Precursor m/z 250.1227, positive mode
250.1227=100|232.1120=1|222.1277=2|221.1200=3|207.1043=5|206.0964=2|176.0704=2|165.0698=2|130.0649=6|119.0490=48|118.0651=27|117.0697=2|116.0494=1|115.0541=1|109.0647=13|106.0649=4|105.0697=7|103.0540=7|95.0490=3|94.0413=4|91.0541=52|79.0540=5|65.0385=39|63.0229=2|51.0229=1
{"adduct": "[M+H]+", "candidate_formulas": "C17H15NO (+0.2 ppm), C9H16F5NO (+0.9 ppm), C9H17ClFN5 (-0.9 ppm), C14H16FNO2 (-4.3 ppm); 6 CHNOPSFCl formulas within 5 ppm", "formula": "C17H15NO", "smiles": "Cc1ccc(-c2cc(-c3ccc(C)cc3)on2)cc1", "name": "3,5-bis(4-methylphenyl)isoxazole", "instrument": "Orbitrap ID-X, MSn scans merged into one pseudo-MS2", "collision_energy": "merged NCE 20/40/45/60"}
